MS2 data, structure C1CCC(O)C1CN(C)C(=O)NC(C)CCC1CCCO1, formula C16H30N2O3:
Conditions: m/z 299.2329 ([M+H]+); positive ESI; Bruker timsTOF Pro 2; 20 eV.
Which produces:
big peaks (over 30%) at m/z 130.1237 299.2335.
mid-size peaks (5 to 30%) at m/z 170.1185 112.1131 127.1128 88.0399 281.2227.
small peaks (up to 5%) at m/z 144.1390.
